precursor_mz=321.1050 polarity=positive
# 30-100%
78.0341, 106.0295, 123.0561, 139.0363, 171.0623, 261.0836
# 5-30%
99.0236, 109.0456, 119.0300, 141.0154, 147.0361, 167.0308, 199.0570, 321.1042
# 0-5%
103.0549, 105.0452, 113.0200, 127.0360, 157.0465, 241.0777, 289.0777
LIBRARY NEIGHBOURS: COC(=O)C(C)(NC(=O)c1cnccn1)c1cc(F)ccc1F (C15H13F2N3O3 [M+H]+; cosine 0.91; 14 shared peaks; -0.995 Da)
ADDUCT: [M+H]+
CANDIDATE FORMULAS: C11H20N4O3S2 (+0.1 ppm), C18H18ClFO2 (-0.7 ppm), C16H14F2N2O3 (+1.5 ppm), C9H22FN2O5PS (+1.9 ppm), C16H14F6 (-7.0 ppm); 72 CHNOPSFCl formulas within 10 ppm
FORMULA: C16H14F2N2O3
SMILES: COC(=O)C(C)(NC(=O)c1ccccn1)c1cc(F)ccc1F
NAME: methyl 2-(2,5-difluorophenyl)-2-[(pyridin-2-yl)formamido]propanoate
INSTRUMENT: Bruker timsTOF Pro 2
COLLISION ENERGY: 20/40/60 eV combined
CCS: 171.9
